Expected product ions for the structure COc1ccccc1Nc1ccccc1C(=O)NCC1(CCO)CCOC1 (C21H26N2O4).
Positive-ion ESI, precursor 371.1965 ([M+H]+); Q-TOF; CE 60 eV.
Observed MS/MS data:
strong (>30%): 183.0685 211.0632
medium (5-30%): 154.0655 155.0732
weak (<5%): 129.0577 167.0730 182.0607 226.0865
Ion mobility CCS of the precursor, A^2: 193.1
